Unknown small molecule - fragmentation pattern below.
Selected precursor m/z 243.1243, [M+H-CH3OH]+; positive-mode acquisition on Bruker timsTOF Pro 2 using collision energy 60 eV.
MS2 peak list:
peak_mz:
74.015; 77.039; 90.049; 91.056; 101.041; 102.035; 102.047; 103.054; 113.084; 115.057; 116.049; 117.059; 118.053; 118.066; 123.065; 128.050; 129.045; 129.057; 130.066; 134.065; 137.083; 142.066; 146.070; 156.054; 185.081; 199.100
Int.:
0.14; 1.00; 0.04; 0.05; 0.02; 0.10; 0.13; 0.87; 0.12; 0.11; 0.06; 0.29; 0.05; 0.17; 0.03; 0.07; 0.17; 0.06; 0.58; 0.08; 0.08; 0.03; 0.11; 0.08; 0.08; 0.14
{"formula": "C14H18N4O2", "smiles": "COC(C)(C(=O)Nc1nc(C)n(C)n1)c1ccccc1", "name": "N-(1,5-dimethyl-1H-1,2,4-triazol-3-yl)-2-methoxy-2-phenylpropanamide"}
